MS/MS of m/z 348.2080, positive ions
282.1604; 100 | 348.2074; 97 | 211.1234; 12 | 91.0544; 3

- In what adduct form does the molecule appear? [M+H]+
- Give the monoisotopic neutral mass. 347.1998
- Proposed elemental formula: C22H25N3O
- Which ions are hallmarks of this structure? 91.0544 = benzyl/tropylium
- Proposed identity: N-(1-benzyl-4,5,6,7-tetrahydro-1H-indazol-4-yl)bicyclo[2.2.1]hept-5-ene-2-carboxamide
- Suggested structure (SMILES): O=C(NC1CCCc2c1cnn2Cc1ccccc1)C1CC2C=CC1C2
- Instrument: Bruker timsTOF Pro 2
- Collision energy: 20 eV
- Collision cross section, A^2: 190.5
